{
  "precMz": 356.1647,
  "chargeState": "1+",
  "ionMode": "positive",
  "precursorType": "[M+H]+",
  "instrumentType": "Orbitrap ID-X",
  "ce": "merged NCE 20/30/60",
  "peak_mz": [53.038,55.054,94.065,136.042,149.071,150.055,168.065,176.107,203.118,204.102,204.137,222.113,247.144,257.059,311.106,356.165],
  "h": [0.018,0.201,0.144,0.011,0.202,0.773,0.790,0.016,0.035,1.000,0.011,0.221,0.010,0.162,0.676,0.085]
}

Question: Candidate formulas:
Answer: C16H25N3O4S (+2.4 ppm), C13H24ClF2N5O2 (-3.5 ppm), C8H21F4N7O4 (-4.8 ppm); 31 CHNOPSFCl formulas within 5 ppm
Question: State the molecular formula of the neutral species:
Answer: C16H25N3O4S
Question: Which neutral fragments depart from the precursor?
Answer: C2H7N (dimethylamine or ethylamine) to 311.106
Question: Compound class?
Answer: Pyridines and derivatives / Pyridinecarboxylic acids and derivatives
Question: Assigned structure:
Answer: Cc1cc(C)n(CC2CC2)c(=O)c1C(=O)NCCS(=O)(=O)N(C)C
